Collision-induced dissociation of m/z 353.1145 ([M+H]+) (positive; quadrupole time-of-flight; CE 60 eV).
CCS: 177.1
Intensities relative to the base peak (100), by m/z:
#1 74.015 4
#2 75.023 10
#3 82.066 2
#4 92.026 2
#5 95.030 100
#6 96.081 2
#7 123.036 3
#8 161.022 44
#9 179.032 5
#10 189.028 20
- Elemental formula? C14H19F3N2O3S
- Suggested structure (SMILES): CC(N)C1CCCN(S(=O)(=O)c2cccc(OC(F)(F)F)c2)C1
